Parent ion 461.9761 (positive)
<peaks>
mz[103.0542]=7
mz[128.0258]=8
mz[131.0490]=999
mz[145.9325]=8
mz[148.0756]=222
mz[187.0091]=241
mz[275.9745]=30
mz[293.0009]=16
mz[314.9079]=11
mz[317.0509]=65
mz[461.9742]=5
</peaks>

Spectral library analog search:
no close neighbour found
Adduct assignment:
[M+H]+
Exact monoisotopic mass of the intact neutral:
460.9690
Elemental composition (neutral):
C18H15Cl4N3OS
Fragmentation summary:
275.9745 C11H9Cl3NO+, 187.0091 C7H8ClN2S+, 148.0756 C9H10NO+, 131.0490 C9H7O+
Compound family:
Cinnamic acids and derivatives / Cinnamic acid amides
SMILES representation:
O=C(C=Cc1ccccc1)NC(NC(=S)Nc1ccc(Cl)cc1)C(Cl)(Cl)Cl
Which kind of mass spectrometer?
Orbitrap ID-X
Which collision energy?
NCE 15
